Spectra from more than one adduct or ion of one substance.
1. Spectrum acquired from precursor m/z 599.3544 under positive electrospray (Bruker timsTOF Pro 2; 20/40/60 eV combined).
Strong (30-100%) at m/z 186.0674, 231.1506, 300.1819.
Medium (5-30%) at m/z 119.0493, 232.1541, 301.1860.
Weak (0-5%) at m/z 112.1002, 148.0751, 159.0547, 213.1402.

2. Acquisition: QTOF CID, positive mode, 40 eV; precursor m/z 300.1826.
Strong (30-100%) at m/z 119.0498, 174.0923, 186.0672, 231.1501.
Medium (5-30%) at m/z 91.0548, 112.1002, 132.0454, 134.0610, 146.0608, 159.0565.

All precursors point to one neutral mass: 299.1736 from 599.3544 as [2M+H]+, 299.1753 from 300.1826 as [M+H]+.
Empirical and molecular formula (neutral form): C16H21N5O
Major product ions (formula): from the [2M+H]+ precursor, 300.1819 C16H22N5O+, 231.1506 C14H19N2O+, 186.0674 C10H8N3O+, 148.0751 C9H10NO+, 119.0493 C8H7O+
Exam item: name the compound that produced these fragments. 3,5-dimethyl-1-{2-[(1H-1,2,4-triazol-1-yl)methyl]benzoyl}piperazine
What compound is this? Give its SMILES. CC1CN(C(=O)c2ccccc2Cn2cncn2)CC(C)N1
